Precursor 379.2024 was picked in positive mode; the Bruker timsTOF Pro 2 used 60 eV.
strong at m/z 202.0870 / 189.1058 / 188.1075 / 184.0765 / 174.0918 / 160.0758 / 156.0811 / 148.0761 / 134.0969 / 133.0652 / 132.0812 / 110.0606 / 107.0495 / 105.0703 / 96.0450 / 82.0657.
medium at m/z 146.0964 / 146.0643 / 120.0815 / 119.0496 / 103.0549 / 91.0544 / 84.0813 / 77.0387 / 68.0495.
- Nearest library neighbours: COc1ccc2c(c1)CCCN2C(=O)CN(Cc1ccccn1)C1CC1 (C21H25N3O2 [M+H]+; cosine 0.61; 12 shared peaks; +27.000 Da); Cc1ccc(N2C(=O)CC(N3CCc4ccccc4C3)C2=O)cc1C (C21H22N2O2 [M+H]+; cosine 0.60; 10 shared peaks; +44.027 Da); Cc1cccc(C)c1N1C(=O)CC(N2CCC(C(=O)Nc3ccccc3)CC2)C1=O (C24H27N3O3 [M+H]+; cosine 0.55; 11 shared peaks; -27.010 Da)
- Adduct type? [M+H]+
- State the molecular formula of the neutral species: C23H26N2O3
- Which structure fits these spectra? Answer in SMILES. Cc1cccc(C)c1N1C(=O)CC(N2CCC(c3ccc(O)cc3)CC2)C1=O
